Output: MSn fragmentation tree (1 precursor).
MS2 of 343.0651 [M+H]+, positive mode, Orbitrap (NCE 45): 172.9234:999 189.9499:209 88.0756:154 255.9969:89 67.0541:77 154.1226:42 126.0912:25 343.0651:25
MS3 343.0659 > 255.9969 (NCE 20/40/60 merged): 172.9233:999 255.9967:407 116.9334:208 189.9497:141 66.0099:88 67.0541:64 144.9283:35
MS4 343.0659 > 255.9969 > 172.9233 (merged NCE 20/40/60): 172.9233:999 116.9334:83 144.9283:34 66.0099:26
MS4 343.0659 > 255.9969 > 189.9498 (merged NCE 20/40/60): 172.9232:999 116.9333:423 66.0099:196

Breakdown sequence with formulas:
C14H20BrN2O3+ -(C4H9NO)-> C10H11BrNO2+ -(C5H9N)-> C5H2BrO2+
C14H20BrN2O3+ -(C4H9NO)-> C10H11BrNO2+ -(C5H6)-> C5H5BrNO2+
{"formula": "C14H19BrN2O3", "smiles": "O=C(NCC1(N2CCOCC2)CCC1)c1ccc(Br)o1"}
